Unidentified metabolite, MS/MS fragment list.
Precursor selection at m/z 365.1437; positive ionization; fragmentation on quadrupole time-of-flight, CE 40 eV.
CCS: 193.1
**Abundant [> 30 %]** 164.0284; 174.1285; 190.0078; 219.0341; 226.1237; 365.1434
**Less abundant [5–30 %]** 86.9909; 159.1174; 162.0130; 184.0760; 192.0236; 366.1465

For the [M+H]+ case the neutral comes to 365.1437 - 1.0073 = 364.1364 Da.
At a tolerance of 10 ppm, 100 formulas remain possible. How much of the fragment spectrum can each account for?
C17H21FN4O2S -1.4 ppm, 95%
C20H20N4OS +1.8 ppm, 95%
C18H25N2O2PS -2.8 ppm, 95%
Parsimony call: C20H20N4OS (+1.8 ppm, RDBE 13) beats C17H21FN4O2S, which covers the fragments equally but needs more heteroatom kinds.
Interpreting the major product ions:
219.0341 C9H7N4OS+, loss of C11H14
192.0236 C8H6N3OS+, loss of C12H15N
190.0078 C8H4N3OS+, loss of C12H17N
174.1285 C12H16N+, loss of C8H5N3OS
164.0284 C7H6N3S+, loss of C13H15NO
Name: 5-(propan-2-yl)-2-[2-(pyrimidin-2-yl)-1,3-thiazole-5-carbonyl]-1,2,3,4-tetrahydroisoquinoline; Formula: C20H20N4OS; SMILES: CC(C)c1cccc2c1CCN(C(=O)c1cnc(-c3ncccn3)s1)C2
